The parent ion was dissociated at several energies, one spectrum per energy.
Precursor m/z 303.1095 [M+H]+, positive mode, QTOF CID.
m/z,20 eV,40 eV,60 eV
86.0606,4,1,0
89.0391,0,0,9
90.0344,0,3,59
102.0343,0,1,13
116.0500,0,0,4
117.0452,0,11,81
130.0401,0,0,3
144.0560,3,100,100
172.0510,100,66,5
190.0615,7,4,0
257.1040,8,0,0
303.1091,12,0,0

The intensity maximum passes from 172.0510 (C9H6N3O+) at low energy to 144.0560 (C8H6N3+) at high energy.
Which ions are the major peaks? 172.0510 C9H6N3O+, 144.0560 C8H6N3+, 102.0343 C7H4N+, 90.0344 C6H4N+
State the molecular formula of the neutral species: C14H14N4O4
Report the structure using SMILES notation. O=C(O)C1COCCN1C(=O)c1cccc(-c2ncn[nH]2)c1
Identify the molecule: 4-[3-(1H-1,2,4-triazol-5-yl)benzoyl]morpholine-3-carboxylic acid
